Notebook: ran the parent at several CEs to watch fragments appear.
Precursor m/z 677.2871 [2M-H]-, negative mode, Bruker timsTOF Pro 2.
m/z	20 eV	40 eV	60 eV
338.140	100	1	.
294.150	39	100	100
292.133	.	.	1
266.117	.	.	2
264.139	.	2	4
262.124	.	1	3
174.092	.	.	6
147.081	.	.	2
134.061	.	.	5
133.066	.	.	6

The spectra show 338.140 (C20H20NO4-) as the strongest signal at low energy, with 294.150 (C19H20NO2-) taking its place at high energy.
fragments	338.140 C20H20NO4-, 294.150 C19H20NO2-
formula	C20H21NO4
smiles	COc1ccc2c(c1)N(C(=O)c1cccc(CC(=O)O)c1)CCCC2
